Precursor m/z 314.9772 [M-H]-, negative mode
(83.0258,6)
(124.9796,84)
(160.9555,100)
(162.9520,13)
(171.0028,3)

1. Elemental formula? C12H10Cl2N2O2S
2. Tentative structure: c1sc(NC(C)=O)nc1COc1cccc(Cl)c1Cl
3. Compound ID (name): N-{4-[(2,3-dichlorophenoxy)methyl]-1,3-thiazol-2-yl}acetamide
4. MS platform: Bruker timsTOF Pro 2
5. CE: 60 eV
6. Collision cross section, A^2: 170.1
